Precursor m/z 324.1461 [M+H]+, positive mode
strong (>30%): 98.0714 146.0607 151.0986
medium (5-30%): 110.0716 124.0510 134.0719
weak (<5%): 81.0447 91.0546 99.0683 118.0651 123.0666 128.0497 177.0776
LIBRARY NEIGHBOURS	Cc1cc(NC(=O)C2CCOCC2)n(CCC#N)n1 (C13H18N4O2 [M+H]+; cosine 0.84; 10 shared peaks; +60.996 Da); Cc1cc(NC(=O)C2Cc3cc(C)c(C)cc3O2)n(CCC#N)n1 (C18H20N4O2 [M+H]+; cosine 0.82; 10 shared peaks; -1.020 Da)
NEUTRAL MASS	323.1382
FORMULA	C17H17N5O2
DIAGNOSTIC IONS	91.0546 = benzyl/tropylium
SMILES	c1cc2c(cc1CC(=O)Nc1cc(C)nn1CCC#N)NC(=O)C2
INSTRUMENT	Bruker timsTOF Pro 2
COLLISION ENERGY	40 eV
CCS	183.5
